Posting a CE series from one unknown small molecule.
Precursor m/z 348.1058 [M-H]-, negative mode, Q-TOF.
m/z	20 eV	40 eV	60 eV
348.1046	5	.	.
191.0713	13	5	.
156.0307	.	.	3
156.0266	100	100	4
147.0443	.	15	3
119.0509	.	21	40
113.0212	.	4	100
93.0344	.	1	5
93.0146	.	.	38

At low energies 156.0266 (C7H4F2NO-) dominates the spectrum; 113.0212 (C6H3F2-) does so at high energies.
Question: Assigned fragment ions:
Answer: 191.0713 C11H11O3-, 156.0266 C7H4F2NO-, 147.0443 C9H7O2-, 113.0212 C6H3F2-, 93.0146 C6H2F-
Question: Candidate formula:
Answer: C18H17F2NO4
Question: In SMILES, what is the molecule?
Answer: COC(=O)C(CNC(=O)c1ccc(F)c(F)c1)Cc1ccc(O)cc1
